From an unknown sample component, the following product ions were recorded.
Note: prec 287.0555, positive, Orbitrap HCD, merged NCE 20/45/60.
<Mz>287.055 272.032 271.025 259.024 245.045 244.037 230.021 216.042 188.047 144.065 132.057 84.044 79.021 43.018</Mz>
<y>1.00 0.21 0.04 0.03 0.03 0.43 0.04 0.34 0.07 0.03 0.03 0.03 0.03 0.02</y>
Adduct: [M+H-H2O]+
Formula: C15H12O7
Class: Benzopyrans / 1-benzopyrans
Smiles: COc1cc2oc3c(c(=O)c2c(C(=O)O)c1O)COC(C)=C3
